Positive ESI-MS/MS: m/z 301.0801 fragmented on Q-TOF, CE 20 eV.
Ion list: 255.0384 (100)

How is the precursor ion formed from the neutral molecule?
[M+H]+
Formula:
C13H11F3N2O3
Major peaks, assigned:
255.0384 C11H6F3N2O2+
Functional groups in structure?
ester; benzene ring; pyrazole; trifluoromethyl
Suggested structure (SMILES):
CCOC(=O)c1nn(-c2cccc(C(F)(F)F)c2)cc1O
